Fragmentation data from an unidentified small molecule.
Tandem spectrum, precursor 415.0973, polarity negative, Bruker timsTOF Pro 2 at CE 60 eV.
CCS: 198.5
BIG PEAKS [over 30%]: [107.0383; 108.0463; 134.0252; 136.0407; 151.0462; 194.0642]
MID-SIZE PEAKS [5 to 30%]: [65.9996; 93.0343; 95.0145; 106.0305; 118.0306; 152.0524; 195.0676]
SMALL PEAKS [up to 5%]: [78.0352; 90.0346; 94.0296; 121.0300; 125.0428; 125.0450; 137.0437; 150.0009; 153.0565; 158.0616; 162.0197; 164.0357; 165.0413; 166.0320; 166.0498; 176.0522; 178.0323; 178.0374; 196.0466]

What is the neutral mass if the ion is [M-H]-? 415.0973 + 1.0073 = 416.1046 Da.
Elemental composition C20H20N2O6S (+0.9 ppm, RDBE 12), picked from 238 formulas within 10 ppm.
Formulas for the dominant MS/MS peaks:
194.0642 C10H12NOS-, loss of C10H7NO5
151.0462 C8H9NS-, loss of C12H10NO6
136.0407 C7H6NO2-, loss of C13H13NO4S
134.0252 C7H4NO2-, loss of C13H15NO4S
118.0306 C7H4NO-, loss of C13H15NO5S
108.0463 C6H6NO-, loss of C14H13NO5S
107.0383 C6H5NO-, loss of C14H14NO5S
106.0305 C6H4NO-, loss of C14H15NO5S
93.0343 C6H5O-, loss of C14H14N2O5S
Bond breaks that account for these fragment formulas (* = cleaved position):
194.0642 *c1c(NC(C)=O)sc2c1CCCC2
151.0462 *Nc1sc2c(c1*)CCCC2
136.0407 *Nc1ccc2c(c1)OCO2
134.0252 *Nc1ccc2c(c1)OCO2
These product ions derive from O1COc2cc(NC(=O)COC(=O)c3c(NC(C)=O)sc4c3CCCC4)ccc21, molecular formula C20H20N2O6S.
